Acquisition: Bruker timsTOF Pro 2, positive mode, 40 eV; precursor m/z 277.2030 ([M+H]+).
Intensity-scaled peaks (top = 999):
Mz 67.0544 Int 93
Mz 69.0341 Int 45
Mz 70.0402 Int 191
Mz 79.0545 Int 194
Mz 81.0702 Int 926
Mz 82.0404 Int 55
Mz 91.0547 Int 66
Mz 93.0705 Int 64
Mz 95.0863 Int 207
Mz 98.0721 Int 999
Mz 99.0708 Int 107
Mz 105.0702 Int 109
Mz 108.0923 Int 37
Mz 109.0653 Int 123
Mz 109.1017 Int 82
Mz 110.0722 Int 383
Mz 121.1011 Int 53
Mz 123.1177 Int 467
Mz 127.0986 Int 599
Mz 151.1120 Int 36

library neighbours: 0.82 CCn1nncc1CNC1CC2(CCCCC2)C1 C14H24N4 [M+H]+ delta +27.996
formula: C15H24N4O
fragments: 127.0986 C5H11N4+, 123.1177 C9H15+, 110.0722 C5H8N3+, 98.0721 C4H8N3+, 95.0863 C7H11+, 81.0702 C6H9+, 79.0545 C6H7+, 70.0402 C2H4N3+
rdbe: 6
smiles: CCn1cnnc1CNC(=O)C1C(C=C(C)C)C1(C)C
